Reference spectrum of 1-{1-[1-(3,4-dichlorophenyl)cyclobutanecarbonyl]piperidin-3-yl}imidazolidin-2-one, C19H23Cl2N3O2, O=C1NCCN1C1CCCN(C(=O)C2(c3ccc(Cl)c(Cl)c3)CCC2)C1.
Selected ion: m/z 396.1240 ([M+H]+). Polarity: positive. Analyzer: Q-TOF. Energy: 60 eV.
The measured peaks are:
strong (>30%): 84.0815 129.0703 158.9768 164.0392 170.9766
medium (5-30%): 128.0624 136.0078 163.0312
